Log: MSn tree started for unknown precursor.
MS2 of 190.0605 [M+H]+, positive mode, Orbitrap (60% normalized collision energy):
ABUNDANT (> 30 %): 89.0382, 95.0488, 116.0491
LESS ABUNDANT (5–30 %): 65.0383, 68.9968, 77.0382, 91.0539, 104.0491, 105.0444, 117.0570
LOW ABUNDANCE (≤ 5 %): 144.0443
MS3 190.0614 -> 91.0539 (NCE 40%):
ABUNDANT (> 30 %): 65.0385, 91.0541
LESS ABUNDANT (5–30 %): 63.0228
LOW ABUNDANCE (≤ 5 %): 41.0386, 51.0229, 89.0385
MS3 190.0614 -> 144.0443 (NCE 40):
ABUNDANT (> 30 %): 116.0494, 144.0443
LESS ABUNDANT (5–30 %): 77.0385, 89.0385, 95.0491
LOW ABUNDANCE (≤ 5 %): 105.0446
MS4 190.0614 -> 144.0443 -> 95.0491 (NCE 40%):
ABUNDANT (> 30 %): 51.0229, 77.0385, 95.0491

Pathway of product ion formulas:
C9H8N3O2+ -(H2N2O)-> C9H6NO+
Suggest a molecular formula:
C9H7N3O2
SMILES:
O=C(O)c1cn(-c2ccccc2)nn1
